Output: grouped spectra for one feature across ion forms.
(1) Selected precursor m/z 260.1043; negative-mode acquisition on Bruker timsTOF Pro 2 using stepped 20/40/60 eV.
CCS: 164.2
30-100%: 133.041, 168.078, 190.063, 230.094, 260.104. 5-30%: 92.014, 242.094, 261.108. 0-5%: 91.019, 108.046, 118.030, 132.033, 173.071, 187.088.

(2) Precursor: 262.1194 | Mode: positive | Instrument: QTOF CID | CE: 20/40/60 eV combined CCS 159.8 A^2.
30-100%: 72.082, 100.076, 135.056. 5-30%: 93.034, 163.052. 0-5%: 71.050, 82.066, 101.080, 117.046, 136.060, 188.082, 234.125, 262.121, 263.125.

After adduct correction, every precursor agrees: 261.1116 from 260.1043 as [M-H]-; 261.1121 from 262.1194 as [M+H]+.
Formula	C13H15N3O3
Fragments	from the [M-H]- precursor, 242.094 C13H12N3O2-, 230.094 C12H12N3O2-, 190.063 C9H8N3O2-, 168.078 C7H10N3O2-, 133.041 C7H5N2O-
Smiles	Oc1cccc(-c2noc(CNC3CCOC3)n2)c1
